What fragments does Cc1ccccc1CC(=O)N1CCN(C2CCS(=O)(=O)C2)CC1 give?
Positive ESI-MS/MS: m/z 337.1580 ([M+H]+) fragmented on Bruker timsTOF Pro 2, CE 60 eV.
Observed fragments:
70.065  2 (C4H8N+), 77.039  17 (C6H5+), 79.054  17 (C6H7+), 85.076  2 (C4H9N2+), 87.091  7 (C4H11N2+), 97.076  3 (C5H9N2+), 103.055  13 (C8H7+), 105.070  100 (C8H9+), 125.108  11 (C7H13N2+), 162.059  4 (C6H12NO2S+), 205.103  2
CCS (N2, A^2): 179.4
